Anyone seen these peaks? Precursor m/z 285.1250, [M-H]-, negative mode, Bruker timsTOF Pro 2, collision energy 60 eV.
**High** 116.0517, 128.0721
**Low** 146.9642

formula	C16H18N2O3
smiles	C(=O)(O)C1CCCN(C(=O)Cn2ccc3ccccc32)C1
name	1-[2-(1H-indol-1-yl)acetyl]piperidine-3-carboxylic acid
